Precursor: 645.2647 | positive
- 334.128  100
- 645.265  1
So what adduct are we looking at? [2M+Na]+. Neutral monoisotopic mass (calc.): 311.1382. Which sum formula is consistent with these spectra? C16H17N5O2. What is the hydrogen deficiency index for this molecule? 11. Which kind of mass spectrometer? Bruker timsTOF Pro 2. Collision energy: 20/40/60 eV combined. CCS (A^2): 270.1.
